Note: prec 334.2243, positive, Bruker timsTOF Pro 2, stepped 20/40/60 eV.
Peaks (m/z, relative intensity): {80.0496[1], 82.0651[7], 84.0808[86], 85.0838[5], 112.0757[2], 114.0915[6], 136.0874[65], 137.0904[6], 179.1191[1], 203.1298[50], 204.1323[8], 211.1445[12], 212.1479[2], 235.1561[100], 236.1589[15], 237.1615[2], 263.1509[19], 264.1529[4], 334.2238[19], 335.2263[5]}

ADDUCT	[M+H]+
FORMULA	C17H27N5O2
SMILES	COC1CC(C(=O)N2CCCC2)N(Cc2nnc3n2CCCC3)C1
